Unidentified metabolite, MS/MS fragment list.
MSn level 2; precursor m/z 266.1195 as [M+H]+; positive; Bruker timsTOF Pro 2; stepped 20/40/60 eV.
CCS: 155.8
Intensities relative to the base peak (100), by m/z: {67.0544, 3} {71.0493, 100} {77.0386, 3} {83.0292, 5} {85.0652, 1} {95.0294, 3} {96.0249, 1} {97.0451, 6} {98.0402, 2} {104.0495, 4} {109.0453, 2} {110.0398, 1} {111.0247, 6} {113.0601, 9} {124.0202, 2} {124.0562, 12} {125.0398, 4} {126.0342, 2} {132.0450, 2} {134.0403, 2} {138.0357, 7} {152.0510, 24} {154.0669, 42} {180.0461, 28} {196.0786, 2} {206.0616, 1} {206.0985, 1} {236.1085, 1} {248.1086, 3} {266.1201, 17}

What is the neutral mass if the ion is [M+H]+? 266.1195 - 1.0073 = 265.1122 Da.
Got 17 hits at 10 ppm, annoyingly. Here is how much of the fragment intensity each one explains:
C14H16FNO3 +3.0 ppm, 99%
C8H17FN5O2P +6.9 ppm, 85%
C17H15NO2 +7.3 ppm, 67%
C7H13F2N7O2 +8.8 ppm, 95%
C9H19N3O4S +9.8 ppm, 85%
Fragment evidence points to C14H16FNO3; deviation +3.0 ppm, 7 rings plus double bonds.
Working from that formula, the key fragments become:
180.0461 C9H7FNO2+, loss of C5H10O
154.0669 C8H9FNO+, loss of C6H8O2
152.0510 C8H7FNO+, loss of C6H10O2
138.0357 C7H5FNO+, loss of C7H12O2
124.0562 C7H7FN+, loss of C7H10O3
113.0601 C6H9O2+, loss of C8H8FNO
71.0493 C4H7O+, loss of C10H10FNO2
Fragment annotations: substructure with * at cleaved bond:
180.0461 *C(=O)N1CCOc2ccc(F)cc21
154.0669 *N1CCOc2ccc(F)cc21
152.0510 *N1CCOc2ccc(F)cc21
113.0601 *C(=O)CC1CCCO1
The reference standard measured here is 1-(6-fluoro-3,4-dihydro-2H-1,4-benzoxazin-4-yl)-2-(oxolan-2-yl)ethan-1-one, C14H16FNO3, O=C(CC1CCCO1)N1CCOc2ccc(F)cc21.
A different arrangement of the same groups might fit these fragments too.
